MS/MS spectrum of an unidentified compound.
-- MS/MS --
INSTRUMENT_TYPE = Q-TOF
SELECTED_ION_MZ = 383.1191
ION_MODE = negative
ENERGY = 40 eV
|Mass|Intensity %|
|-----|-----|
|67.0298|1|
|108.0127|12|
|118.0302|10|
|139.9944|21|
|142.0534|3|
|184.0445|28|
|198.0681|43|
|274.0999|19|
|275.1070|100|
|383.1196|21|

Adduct [M-H]- -> M = 383.1191 + 1.0073 = 384.1264 Da
133 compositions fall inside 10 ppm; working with C19H20N4O3S (+2.0 ppm; RDBE 12).
The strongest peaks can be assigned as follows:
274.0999 C17H12N3O-, loss of C2H7NO2S
198.0681 C11H8N3O-, loss of C8H11NO2S
184.0445 C8H10NO2S-, loss of C11H9N3O
118.0302 C7H4NO-, loss of C12H15N3O2S
108.0127 C2H6NO2S-, loss of C17H13N3O
Fragment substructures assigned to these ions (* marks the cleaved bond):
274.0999 *c1ccc(C(=O)Nc2cccc(Cn3ccnc3)c2)cc1
198.0681 *C(=O)Nc1cccc(Cn2ccnc2)c1
184.0445 *c1ccc(S(=O)(=O)N(C)C)cc1
108.0127 *S(=O)(=O)N(C)C
What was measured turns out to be CN(C)S(=O)(=O)c1ccc(C(=O)Nc2cccc(Cn3ccnc3)c2)cc1, i.e. C19H20N4O3S.
